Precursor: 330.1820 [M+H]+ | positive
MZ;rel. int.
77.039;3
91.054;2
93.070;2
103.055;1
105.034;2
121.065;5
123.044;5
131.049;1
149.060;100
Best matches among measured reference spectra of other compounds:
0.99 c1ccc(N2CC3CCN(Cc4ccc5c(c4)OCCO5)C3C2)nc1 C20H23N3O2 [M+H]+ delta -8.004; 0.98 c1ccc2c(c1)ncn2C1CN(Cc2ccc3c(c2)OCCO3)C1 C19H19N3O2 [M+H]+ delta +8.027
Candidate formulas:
C18H23N3O3 (+2.4 ppm), C15H30ClF2NS (-2.5 ppm), C12H25F2N3O5 (-4.6 ppm), C9H28N7O2PS (-4.7 ppm), C11H28FN5OS2 (+8.5 ppm); 36 CHNOPSFCl formulas within 10 ppm
Provide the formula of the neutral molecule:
C18H23N3O3
Give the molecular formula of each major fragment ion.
149.060 C9H9O2+, 123.044 C7H7O2+, 121.065 C8H9O+
What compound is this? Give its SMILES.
Cc1cnn(CC2CN(Cc3ccc4c(c3)OCCO4)CCO2)c1
Instrument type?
Bruker timsTOF Pro 2
CE:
40 eV
CCS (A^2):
175.5
